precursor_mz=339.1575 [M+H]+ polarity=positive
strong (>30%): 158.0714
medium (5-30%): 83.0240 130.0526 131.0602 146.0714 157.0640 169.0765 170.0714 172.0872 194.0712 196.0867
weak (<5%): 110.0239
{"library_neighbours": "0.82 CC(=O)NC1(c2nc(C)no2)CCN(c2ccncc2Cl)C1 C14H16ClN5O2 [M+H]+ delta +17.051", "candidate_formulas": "C17H18N6O2 (+3.3 ppm), C11H20F2N6O4 (-3.5 ppm), C18H27O2PS (+9.7 ppm); 53 CHNOPSFCl formulas within 10 ppm", "formula": "C17H18N6O2", "fragments": "158.0714 C9H8N3+; 131.0602 C8H7N2+; 130.0526 C8H6N2+", "groups": "amide; pyridine; pyrrolidine", "name": "N-[3-(3-methyl-1,2,4-oxadiazol-5-yl)-1-(1,6-naphthyridin-4-yl)pyrrolidin-3-yl]acetamide", "smiles": "CC(=O)NC1(c2nc(C)no2)CCN(c2ccnc3ccncc23)C1", "instrument": "Bruker timsTOF Pro 2", "collision_energy": "60 eV", "ccs": "181.9"}
